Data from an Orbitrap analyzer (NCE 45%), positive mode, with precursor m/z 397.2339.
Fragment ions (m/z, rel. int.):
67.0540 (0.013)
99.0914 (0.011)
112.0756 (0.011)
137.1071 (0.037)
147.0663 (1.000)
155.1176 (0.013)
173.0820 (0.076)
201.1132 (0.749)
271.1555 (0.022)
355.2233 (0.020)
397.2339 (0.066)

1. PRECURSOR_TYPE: [M+H]+
2. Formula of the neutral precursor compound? C21H28N6O2
3. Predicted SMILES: CC(=O)N1CCN(CC#CCOC2CCN(c3nccn4nccc34)CC2)CC1
